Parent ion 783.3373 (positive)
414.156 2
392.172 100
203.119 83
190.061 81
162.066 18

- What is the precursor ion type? [2M+H]+
- Top-ranked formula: C21H21N5O3
- Give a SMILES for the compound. Cc1[nH]c2ccnn2c(=O)c1CC(=O)N1CCC(Oc2cccc(C#N)c2)CC1
- Name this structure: 3-{[1-(2-{5-methyl-7-oxo-4H,7H-pyrazolo[1,5-a]pyrimidin-6-yl}acetyl)piperidin-4-yl]oxy}benzonitrile
- MS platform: Bruker timsTOF Pro 2
- Energy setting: 40 eV
- CCS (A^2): 262.3
